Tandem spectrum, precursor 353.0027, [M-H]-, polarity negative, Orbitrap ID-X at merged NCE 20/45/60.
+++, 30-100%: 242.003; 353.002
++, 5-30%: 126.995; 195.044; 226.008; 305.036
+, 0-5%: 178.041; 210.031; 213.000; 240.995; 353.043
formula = C19H11ClO3S
smiles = c1ccc2c3c(cccc13)C(O)=C([S+]([O-])c1ccc(Cl)cc1)C2=O
